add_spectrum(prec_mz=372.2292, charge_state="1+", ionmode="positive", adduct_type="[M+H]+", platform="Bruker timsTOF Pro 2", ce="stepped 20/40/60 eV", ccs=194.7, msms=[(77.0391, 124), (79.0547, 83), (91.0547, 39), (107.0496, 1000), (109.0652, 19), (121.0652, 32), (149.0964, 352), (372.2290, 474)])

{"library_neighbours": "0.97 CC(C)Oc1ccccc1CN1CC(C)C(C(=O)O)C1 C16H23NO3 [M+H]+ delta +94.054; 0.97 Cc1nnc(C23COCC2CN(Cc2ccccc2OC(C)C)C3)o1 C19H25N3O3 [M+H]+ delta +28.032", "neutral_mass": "371.2209", "formula": "C21H29N3O3", "fragments": "149.0964 C10H13O+; 121.0652 C8H9O+; 107.0496 C7H7O+; 91.0547 C7H7+; 79.0547 C6H7+; 77.0391 C6H5+", "diagnostic_ions": "91.0547 = benzyl/tropylium, 77.0391 = phenyl", "smiles": "COC1(c2nc(C3CC3)no2)CCN(Cc2ccccc2OC(C)C)CC1"}
